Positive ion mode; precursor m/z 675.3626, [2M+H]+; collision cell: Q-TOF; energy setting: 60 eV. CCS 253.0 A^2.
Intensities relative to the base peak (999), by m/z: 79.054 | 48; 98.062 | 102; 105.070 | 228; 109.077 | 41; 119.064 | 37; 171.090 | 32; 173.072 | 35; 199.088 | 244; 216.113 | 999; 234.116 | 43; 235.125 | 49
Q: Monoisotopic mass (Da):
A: 337.1790
Q: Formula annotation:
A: C20H23N3O2
Q: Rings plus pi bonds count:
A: 11
Q: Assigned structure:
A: CC(Nc1ccccc1NC(=O)C1CCCC(=O)N1)c1ccccc1
